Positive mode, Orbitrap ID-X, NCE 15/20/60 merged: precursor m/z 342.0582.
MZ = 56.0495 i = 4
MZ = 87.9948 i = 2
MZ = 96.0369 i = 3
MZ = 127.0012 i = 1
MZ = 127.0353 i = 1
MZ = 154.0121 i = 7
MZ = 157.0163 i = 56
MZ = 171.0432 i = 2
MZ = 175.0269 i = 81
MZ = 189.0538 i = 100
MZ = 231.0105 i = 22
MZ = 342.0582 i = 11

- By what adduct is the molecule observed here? [M+H]+
- Molecule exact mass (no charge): 341.0513
- Candidate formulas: C13H13ClFN5OS (-1.2 ppm), C7H12ClF4N5O4 (-1.4 ppm), C10H19ClF3NO2S2 (+3.3 ppm), C12H11N3O9 (+4.1 ppm), C8H17ClFNO10 (-4.6 ppm); 52 CHNOPSFCl formulas within 5 ppm
- What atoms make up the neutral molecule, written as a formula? C13H13ClFN5OS
- Precursor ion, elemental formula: C13H14ClFN5OS+
- Write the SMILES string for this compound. Cc1c(Cl)c(C(=O)NNC(=S)Nc2ccc(F)cc2)nn1C
- Molecule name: 2-[(4-chloro-1,5-dimethyl-1H-pyrazol-3-yl)carbonyl]-N-(4-fluorophenyl)hydrazinecarbothioamide
